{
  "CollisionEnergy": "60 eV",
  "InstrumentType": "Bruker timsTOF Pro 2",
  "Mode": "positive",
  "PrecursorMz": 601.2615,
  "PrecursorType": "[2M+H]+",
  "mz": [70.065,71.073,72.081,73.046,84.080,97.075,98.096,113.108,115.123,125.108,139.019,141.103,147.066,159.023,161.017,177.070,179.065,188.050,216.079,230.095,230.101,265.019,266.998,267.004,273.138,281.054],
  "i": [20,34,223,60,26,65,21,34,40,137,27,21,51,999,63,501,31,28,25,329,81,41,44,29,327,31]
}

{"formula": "C12H20N4O3S", "fragments": "273.138 C11H21N4O2S+; 230.095 C9H16N3O2S+; 72.081 C4H10N+", "rdbe": "5", "smiles": "CCC1C(=O)NCCCN1S(=O)(=O)c1c(C)n[nH]c1C"}
